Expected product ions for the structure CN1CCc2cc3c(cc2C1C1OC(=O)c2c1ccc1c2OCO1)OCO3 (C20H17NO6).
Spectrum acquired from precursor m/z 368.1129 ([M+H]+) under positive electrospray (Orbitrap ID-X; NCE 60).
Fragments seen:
44.0493/24 <C2H6N+>; 165.0698/8; 176.0706/11 <C10H10NO2+>;
189.0782/6 <C11H11NO2+>; 190.0862/22 <C11H12NO2+>; 191.0491/8;
193.0647/8; 219.0443/9 <C15H7O2+>; 221.0600/18 <C15H9O2+>;
223.0756/6 <C15H11O2+>; 233.0600/11 <C16H9O2+>; 249.0548/100 <C16H9O3+>;
261.0547/17 <C17H9O3+>; 277.0499/64 <C17H9O4+>; 279.0655/22 <C17H11O4+>;
307.0607/10 <C18H11O5+>
